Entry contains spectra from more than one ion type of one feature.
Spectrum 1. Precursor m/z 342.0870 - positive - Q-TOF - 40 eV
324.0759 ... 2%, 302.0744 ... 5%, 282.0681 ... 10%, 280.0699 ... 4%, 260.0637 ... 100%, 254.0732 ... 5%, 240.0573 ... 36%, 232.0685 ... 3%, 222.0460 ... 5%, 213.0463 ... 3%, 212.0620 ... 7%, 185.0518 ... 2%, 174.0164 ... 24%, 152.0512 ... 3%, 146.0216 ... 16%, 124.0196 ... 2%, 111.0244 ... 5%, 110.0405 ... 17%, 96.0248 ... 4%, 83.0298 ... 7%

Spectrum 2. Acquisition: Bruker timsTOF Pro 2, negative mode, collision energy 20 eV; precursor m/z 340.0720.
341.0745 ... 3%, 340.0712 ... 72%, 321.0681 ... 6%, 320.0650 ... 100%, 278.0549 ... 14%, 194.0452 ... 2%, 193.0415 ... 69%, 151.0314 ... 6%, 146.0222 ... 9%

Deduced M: 341.0797 from 342.0870 as [M+H]+; 341.0793 from 340.0720 as [M-H]-.
formula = C15H11F4N3O2
fragments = from the [M-H]- precursor, 320.0650 C15H9F3N3O2-, 278.0549 C13H7F3N3O-, 193.0415 C9H6FN2O2-, 151.0314 C7H4FN2O-, 146.0222 C6H3F3N-
smiles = CC(=O)Nc1ccc(F)c(NC(=O)c2cccnc2C(F)(F)F)c1
